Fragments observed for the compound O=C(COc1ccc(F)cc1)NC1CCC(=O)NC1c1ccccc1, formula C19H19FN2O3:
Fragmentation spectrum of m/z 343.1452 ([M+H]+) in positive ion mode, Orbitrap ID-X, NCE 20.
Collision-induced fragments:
[174.091,100%] = C11H12NO+; [125.040,25%] = C7H6FO+; [186.091,15%] = C12H12NO+; [298.124,13%] = C18H17FNO2+; [173.108,9%] = C11H13N2+; [326.118,4%] = C19H17FNO3+; [214.086,3%] = C13H12NO2+; [343.144,3%] = C19H20FN2O3+; [129.070,3%] = C10H9+; [228.058,2%]; [109.076,2%] = C6H9N2+.
